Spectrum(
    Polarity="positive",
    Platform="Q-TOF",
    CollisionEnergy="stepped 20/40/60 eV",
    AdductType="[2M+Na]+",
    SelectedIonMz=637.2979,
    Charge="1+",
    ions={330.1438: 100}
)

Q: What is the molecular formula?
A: C15H21N3O4
Q: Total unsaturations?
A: 7
